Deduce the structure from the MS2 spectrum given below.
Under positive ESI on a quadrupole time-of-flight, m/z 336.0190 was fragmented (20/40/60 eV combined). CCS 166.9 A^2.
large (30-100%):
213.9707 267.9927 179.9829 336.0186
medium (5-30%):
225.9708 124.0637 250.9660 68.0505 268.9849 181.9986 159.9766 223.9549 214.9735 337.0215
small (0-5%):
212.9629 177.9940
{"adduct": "[M+H]+", "formula": "C12H9ClF3N3OS", "smiles": "FC(F)(F)c1cnc(SCc2noc(C3CC3)n2)c(Cl)c1"}
